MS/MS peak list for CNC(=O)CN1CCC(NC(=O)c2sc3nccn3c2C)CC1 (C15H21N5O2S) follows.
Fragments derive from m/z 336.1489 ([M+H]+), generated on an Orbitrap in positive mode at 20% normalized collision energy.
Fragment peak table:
strong (>30%): 277.1121 [C13H17N4OS+] 336.1487 [C15H22N5O2S+]
medium (5-30%): 96.0807 [C6H10N+] 113.1073 [C6H13N2+] 139.0325 [C6H7N2S+] 155.1178 [C8H15N2O+] 198.1238 [C9H16N3O2+] 234.0698 [C11H12N3OS+]
weak (<5%): 101.0710 [C4H9N2O+] 165.0120 [C7H5N2OS+]
